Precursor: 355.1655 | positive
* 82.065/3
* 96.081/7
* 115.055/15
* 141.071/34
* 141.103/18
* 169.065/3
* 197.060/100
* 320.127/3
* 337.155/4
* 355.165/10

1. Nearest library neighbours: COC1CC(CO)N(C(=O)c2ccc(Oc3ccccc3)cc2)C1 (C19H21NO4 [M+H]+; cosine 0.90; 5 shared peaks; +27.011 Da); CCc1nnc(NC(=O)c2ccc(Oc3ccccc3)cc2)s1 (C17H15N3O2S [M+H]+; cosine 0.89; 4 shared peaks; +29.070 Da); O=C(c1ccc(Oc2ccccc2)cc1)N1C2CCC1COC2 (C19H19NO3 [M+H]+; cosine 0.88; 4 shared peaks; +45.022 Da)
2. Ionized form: [M+H]+
3. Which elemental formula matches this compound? C20H22N2O4
4. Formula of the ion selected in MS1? C20H23N2O4+
5. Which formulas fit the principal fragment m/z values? 337.155 C20H21N2O3+, 197.060 C13H9O2+, 141.103 C7H13N2O+, 141.071 C11H9+, 96.081 C6H10N+
6. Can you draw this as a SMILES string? NC(=O)CC1(O)CCCN(C(=O)c2ccc(Oc3ccccc3)cc2)C1
7. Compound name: 2-[3-hydroxy-1-(4-phenoxybenzoyl)piperidin-3-yl]acetamide
8. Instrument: Bruker timsTOF Pro 2
9. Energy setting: 20/40/60 eV combined
10. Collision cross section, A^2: 189.5
